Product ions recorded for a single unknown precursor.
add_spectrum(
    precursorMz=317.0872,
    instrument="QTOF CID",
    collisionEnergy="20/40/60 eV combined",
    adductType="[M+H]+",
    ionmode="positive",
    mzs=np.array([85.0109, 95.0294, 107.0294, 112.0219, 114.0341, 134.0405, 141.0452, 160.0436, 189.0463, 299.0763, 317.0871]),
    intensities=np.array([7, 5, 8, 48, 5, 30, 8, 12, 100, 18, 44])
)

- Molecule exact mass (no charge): 316.0794
- Precursor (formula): C15H14FN4OS+
- Major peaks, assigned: 299.0763 C15H12FN4S+; 189.0463 C10H6FN2O+; 160.0436 C9H5FN2+; 141.0452 C9H5N2+; 112.0219 C5H6NS+; 95.0294 C6H4F+
- Which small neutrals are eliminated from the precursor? H2O (water) to 299.0763
- From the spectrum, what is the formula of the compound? C15H13FN4OS
- Resolved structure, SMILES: O=C(NCCc1cscn1)c1ccn(-c2ccccc2F)n1
